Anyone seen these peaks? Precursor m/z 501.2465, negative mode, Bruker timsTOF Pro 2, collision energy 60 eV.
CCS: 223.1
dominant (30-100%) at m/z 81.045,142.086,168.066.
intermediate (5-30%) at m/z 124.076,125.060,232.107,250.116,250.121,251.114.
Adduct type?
[2M-H]-
Determine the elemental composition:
C12H17N3O3
Resolved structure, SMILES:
Cc1[nH]ncc1C(=O)NC1CCC(C(=O)O)CC1
